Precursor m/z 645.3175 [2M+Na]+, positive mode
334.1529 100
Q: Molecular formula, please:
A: C18H21N3O2
Q: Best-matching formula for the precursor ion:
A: C36H42N6NaO4+
Q: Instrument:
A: Bruker timsTOF Pro 2
Q: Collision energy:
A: 60 eV
Q: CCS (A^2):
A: 270.5
